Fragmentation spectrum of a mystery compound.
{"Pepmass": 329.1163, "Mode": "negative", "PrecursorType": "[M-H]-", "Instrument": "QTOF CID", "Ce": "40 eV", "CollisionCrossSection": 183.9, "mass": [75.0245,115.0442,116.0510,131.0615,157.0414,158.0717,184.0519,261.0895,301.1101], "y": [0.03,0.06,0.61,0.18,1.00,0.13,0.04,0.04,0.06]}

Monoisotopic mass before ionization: 330.1229
What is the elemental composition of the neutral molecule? C18H14N6O
Unsaturation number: 15
Annotated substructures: amide; benzene ring; pyrazole
Suggested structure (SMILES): O=C(Nc1cccc(-n2cccn2)c1)c1cccc(-n2ccnn2)c1
